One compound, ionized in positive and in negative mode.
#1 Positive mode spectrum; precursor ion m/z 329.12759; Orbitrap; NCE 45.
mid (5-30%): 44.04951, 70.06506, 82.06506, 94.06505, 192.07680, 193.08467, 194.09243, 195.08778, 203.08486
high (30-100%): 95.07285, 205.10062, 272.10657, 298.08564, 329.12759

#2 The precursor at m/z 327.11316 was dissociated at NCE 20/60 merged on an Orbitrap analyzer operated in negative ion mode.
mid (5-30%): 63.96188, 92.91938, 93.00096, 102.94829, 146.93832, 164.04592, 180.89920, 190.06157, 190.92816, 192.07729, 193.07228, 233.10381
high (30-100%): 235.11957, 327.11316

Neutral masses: 328.1203 from 329.12759 as [M+H]+; 328.1204 from 327.11316 as [M-H]-.
1. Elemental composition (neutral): C13H20N4O4S
2. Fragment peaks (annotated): from the [M-H]- precursor, 235.11957 C11H15N4O2-; 233.10381 C11H13N4O2-; 192.07729 C9H10N3O2-; 190.06157 C9H8N3O2-; 164.04592 C7H6N3O2-
3. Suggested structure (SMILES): CCS(=O)(=O)N1CC2CN(c3cc(=O)n(C)c(=O)[nH]3)CC2C1
